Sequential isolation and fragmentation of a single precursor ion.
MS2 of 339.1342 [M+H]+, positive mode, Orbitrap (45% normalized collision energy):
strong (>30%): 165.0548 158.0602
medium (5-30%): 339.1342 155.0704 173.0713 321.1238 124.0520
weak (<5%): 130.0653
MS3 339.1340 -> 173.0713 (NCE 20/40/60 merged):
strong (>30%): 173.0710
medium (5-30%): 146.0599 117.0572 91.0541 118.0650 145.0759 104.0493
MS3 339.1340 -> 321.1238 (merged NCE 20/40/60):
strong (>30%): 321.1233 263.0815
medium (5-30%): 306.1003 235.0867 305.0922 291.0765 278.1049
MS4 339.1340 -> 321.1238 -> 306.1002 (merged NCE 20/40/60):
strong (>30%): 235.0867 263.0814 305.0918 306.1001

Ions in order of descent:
C19H19N2O4+ -(C9H10O3)-> C10H9N2O+
C19H19N2O4+ -(H2O)-> C19H17N2O3+ -(CH3)-> C18H14N2O3+
- What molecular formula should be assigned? C19H18N2O4
- Predicted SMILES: COc1cc(OC)cc(C(=O)NCc2cncc(-c3ccco3)c2)c1
